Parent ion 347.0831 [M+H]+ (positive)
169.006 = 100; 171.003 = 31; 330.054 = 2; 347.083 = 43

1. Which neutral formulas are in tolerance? C14H19ClN2O4S (+1.2 ppm), C10H9F3N8O3 (+2.5 ppm), C8H11F5N8S (+3.1 ppm), C17H12F6O (-9.9 ppm); 114 CHNOPSFCl formulas within 10 ppm
2. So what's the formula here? C14H19ClN2O4S
3. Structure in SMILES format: COc1ccc(Cl)cc1C(=O)N1CCCC(CS(N)(=O)=O)C1
4. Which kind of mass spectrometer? Bruker timsTOF Pro 2
5. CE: 20 eV
6. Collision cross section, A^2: 172.8
